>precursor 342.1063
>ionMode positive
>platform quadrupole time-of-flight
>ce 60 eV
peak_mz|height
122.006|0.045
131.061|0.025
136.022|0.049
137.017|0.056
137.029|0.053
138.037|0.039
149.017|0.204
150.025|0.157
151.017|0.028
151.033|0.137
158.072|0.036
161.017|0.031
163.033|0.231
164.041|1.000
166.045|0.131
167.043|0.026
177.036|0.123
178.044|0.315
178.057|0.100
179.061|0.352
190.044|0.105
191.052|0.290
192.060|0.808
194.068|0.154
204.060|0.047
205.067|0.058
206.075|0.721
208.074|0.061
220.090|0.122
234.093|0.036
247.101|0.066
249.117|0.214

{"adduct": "[M+H]+", "neutral_mass": "341.0980", "formula": "C13H19N5O2S2", "fragments": "206.075 C10H12N3S+, 192.060 C9H10N3S+, 178.044 C8H8N3S+, 164.041 C8H8N2S+, 163.033 C8H7N2S+", "groups": "sulfonamide, piperazine, thiophene, pyrimidine", "smiles": "O=S(=O)(NC)N1CCN(c2ncnc3sc(CC)cc23)CC1"}
